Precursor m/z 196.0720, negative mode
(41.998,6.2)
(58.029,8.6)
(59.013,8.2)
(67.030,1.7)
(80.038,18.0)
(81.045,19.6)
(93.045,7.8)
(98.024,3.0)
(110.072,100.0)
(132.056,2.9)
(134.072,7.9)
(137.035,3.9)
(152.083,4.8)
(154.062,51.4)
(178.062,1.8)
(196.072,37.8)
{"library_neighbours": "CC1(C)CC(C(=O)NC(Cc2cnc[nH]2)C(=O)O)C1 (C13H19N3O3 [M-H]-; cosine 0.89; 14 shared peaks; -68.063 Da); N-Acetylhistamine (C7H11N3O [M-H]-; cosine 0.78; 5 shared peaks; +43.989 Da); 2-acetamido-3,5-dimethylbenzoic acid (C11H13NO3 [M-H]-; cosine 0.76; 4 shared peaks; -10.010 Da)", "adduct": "[M-H]-", "formula": "C8H11N3O3", "fragments": "154.062 C6H8N3O2-; 110.072 C5H8N3-; 81.045 C4H5N2-; 80.038 C4H4N2-; 58.029 C2H4NO-", "np_class": "Amino acids and Peptides / Small peptides / Dipeptides", "groups": "carboxylic acid, amide, imidazole", "smiles": "CC(=O)NC(Cc1cnc[nH]1)C(=O)O", "name": "N-Acetyl-L-histidine", "reported_from": "Caenorhabditis elegans", "instrument": "Orbitrap ID-X", "collision_energy": "NCE 20/30/60 merged"}
